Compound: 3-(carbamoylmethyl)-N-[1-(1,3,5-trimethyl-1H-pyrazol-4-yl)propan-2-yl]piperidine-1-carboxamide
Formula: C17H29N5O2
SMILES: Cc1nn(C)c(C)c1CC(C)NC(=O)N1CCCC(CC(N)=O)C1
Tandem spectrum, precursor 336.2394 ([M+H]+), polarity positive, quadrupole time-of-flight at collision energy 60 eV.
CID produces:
126.092 (1.000), 151.124 (0.985), 123.093 (0.660), 109.077 (0.260), 81.071 (0.247), 108.082 (0.228), 82.066 (0.202), 94.066 (0.181), 95.074 (0.181), 111.092 (0.157), 136.100 (0.143), 84.081 (0.136), 83.050 (0.121), 80.050 (0.118), 79.055 (0.114), 109.065 (0.109), 135.092 (0.085), 121.077 (0.081), 83.073 (0.073), 124.077 (0.070)
Collision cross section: 170.3
